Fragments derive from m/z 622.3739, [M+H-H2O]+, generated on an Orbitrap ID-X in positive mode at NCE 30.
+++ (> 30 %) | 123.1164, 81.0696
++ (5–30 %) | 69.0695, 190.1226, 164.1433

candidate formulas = C37H53NO8 (+0.1 ppm), C29H51FN9O4P (-2.2 ppm), C29H58Cl2F3N3O4 (+2.4 ppm), C33H55ClFN5O2S (+3.6 ppm), C35H50FN5O5 (-3.8 ppm); 149 CHNOPSFCl formulas within 5 ppm
formula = C37H53NO8
class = Phenylpropanoids and polyketides > Macrolides and analogues > Milbemycins
smiles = CON=C1CC2(CC3CC(CC=C(C)CC(C)C=CC=C4COC5C(O)C(C)=CC(C(=O)O3)C45O)O2)OC(C(C)=CC(C)C)C1C
name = Moxidectin
